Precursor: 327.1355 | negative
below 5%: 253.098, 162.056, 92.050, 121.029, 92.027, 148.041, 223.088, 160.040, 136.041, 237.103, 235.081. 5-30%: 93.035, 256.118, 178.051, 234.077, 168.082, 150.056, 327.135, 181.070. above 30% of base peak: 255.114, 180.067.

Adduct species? [M-H]-. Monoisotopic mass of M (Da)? 328.1423. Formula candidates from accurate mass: C11H20N8O2S (-0.7 ppm), C18H20N2O4 (+1.4 ppm), C15H27ClF2OS (-3.5 ppm), C11H17FN8O3 (+6.1 ppm), C18H23ClF2O (+6.8 ppm); 49 CHNOPSFCl formulas within 10 ppm. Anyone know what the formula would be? C18H20N2O4. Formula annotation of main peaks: 255.114 C15H15N2O2-; 253.098 C15H13N2O2-; 234.077 C12H12NO4-; 180.067 C9H10NO3-; 178.051 C9H8NO3-; 150.056 C8H8NO2-; 93.035 C6H5O-. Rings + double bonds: 10. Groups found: amide, alcohol, benzene ring. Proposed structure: CC(Oc1cccc(C(=O)NCCO)c1)C(=O)Nc1ccccc1. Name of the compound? N-(2-hydroxyethyl)-3-[1-(phenylcarbamoyl)ethoxy]benzamide. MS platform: Bruker timsTOF Pro 2. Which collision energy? stepped 20/40/60 eV. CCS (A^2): 174.8.
